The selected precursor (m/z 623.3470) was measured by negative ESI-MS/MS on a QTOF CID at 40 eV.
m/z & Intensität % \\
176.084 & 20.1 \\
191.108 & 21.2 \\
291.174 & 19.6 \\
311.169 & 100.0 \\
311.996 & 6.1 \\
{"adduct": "[2M-H]-", "formula": "C15H22F2N4O"}
